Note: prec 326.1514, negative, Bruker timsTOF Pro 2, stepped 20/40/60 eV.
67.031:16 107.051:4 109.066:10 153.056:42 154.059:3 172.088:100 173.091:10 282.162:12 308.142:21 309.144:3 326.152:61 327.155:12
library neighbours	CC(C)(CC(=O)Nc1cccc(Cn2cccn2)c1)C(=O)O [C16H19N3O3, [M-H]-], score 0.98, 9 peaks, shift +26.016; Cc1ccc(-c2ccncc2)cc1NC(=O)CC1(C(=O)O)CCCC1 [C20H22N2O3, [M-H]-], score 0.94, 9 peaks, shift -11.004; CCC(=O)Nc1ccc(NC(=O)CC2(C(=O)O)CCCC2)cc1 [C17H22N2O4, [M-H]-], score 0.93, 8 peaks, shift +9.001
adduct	[M-H]-
formula	C18H21N3O3
fragments	308.142 C18H18N3O2-, 172.088 C10H10N3-, 153.056 C8H9O3-
smiles	O=C(CC1(C(=O)O)CCCC1)Nc1cccc(Cn2cccn2)c1
